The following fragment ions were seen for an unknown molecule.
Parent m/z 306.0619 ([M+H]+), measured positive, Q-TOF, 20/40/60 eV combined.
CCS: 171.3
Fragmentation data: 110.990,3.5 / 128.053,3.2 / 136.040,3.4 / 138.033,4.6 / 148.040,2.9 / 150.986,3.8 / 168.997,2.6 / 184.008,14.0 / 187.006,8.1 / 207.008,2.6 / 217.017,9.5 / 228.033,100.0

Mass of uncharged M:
305.0569
Can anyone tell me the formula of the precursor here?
C11H16NO7S+
Annotate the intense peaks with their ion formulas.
228.033 C9H10NO4S+, 217.017 C8H9O5S+, 187.006 C7H7O4S+, 110.990 C5H3OS+
Ion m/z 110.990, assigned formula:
C5H3OS+
Identify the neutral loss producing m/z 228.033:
C2H6O3
Formula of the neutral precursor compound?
C11H15NO7S
Degrees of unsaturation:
5
Substructures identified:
carboxylic acid; ester; methoxy; sulfonamide; furan
2D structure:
C(C)(NS(=O)(=O)c1c(C)oc(C)c1C(=O)OC)C(=O)O
